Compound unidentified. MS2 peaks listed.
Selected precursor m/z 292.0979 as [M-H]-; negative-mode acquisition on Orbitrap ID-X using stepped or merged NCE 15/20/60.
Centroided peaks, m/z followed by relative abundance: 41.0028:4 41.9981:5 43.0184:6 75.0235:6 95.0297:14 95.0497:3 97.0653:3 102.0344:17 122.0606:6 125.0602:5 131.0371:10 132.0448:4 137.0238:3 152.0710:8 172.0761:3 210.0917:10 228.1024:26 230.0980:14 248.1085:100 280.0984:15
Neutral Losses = CO2 (carbon dioxide) to 248.1085
Formula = C15H16FNO4
Smiles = O=C(O)C(NC(=O)C1CC2CCC1O2)c1ccccc1F
